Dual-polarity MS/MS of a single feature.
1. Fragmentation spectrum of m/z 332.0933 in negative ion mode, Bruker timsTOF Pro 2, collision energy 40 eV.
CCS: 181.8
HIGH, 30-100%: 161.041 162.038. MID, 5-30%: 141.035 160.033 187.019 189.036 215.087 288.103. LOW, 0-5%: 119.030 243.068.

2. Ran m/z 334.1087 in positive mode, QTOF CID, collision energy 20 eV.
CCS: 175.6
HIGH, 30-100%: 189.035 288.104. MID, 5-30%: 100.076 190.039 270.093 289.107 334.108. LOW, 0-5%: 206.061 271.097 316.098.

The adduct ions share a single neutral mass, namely 333.1006 from 332.0933 as [M-H]-; 333.1014 from 334.1087 as [M+H]+.
{"formula": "C17H16FNO5", "fragments": "from the [M+H]+ precursor, 316.098 C17H15FNO4+; 288.104 C16H15FNO3+; 270.093 C16H13FNO2+; 189.035 C11H6FO2+; 100.076 C5H10NO+", "smiles": "O=C(NC1(C(=O)O)CCOCC1)c1ccc(-c2ccc(F)cc2)o1"}
